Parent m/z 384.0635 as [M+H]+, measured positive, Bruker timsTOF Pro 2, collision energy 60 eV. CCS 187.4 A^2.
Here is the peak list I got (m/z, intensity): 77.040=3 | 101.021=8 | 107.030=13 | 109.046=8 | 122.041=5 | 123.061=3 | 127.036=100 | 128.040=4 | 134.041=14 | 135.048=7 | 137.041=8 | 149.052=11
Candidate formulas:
C19H14NO6P (+0.9 ppm), C13H11ClF5N5O (-2.6 ppm), C16H12F3N3O3S (+2.8 ppm), C11H18F4NO5PS (-4.5 ppm); 174 CHNOPSFCl formulas within 10 ppm
Elemental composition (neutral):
C16H12F3N3O3S
Proposed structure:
Cc1ccc(F)cc1-c1nnc(NS(=O)(=O)c2cccc(C(F)F)c2)o1
